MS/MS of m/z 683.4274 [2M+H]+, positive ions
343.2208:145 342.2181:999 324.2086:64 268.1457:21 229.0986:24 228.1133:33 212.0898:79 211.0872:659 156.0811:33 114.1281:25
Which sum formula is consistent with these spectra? C20H27N3O2
What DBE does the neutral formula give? 9
Identify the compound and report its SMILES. c1(C(=O)NC(CC)C(O)C(C)C)cccc(NCc2ccccn2)c1
MS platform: Bruker timsTOF Pro 2
Energy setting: stepped 20/40/60 eV
CCS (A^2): 258.3
